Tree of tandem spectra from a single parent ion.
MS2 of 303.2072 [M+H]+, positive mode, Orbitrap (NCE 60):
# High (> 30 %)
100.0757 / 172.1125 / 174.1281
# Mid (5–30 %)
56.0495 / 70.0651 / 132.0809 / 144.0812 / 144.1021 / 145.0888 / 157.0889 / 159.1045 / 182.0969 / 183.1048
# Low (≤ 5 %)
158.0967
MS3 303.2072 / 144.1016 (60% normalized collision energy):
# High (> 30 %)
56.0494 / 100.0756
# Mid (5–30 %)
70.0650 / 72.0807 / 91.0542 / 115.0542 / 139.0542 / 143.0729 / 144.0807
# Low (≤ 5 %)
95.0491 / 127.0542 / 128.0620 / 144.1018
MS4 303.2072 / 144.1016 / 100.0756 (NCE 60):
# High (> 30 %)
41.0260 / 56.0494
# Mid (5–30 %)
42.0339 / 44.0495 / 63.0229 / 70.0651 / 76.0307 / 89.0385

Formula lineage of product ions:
C18H27N2O2+, minus C11H13N gives C7H14NO2+, minus C2H4O gives C5H10NO+
1. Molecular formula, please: C18H26N2O2
2. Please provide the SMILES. Cc1ccc2c(c1)c(C)c(C)n2CC(O)CN1CCOCC1
